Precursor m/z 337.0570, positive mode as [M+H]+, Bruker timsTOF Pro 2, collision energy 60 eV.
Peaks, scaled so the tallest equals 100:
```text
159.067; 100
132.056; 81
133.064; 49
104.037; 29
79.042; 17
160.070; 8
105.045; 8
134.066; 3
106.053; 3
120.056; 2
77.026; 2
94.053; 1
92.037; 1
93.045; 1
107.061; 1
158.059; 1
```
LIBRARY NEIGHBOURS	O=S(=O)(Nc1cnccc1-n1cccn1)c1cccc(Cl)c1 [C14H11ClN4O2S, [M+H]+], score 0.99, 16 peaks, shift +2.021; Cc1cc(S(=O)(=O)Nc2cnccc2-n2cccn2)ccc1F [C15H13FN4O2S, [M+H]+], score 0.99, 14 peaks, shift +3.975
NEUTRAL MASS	336.0493
FORMULA	C14H10F2N4O2S
PRECURSOR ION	C14H11F2N4O2S+
GROUPS	sulfonamide, benzene ring, pyridine, pyrazole, aryl fluoride
SMILES	O=S(=O)(Nc1cnccc1-n1cccn1)c1ccc(F)c(F)c1
NAME	3,4-difluoro-N-[4-(1H-pyrazol-1-yl)pyridin-3-yl]benzene-1-sulfonamide
